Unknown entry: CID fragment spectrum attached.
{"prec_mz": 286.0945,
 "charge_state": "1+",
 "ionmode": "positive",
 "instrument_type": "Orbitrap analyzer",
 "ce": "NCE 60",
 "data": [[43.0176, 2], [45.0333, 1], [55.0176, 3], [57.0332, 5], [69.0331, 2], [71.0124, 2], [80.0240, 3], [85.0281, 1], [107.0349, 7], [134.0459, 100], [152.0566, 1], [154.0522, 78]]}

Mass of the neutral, [M+H]+ basis: 286.0945 - 1.0073 = 285.0872 Da
Accurate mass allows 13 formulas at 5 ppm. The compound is C10H12FN5O4 (-0.4 ppm, 7 rings plus double bonds).
MS2 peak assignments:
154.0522 C5H5FN5+, loss of an anhydropentose (C5H8O4)
134.0459 C5H4N5+, loss of C5H9FO4
57.0332 C3H5O+, loss of C7H8FN5O3
55.0176 C3H3O+, loss of C7H10FN5O3
Portions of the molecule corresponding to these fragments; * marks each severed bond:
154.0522 *n1cnc2c(N)nc(F)nc21
134.0459 *c1nc(N)c2ncn(*)c2n1
Thus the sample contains Fludarabine (C10H12FN5O4), drawn as Nc1nc(F)nc2c1ncn2C1OC(CO)C(O)C1O.
Class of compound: Nucleosides, nucleotides, and analogues > Purine nucleosides
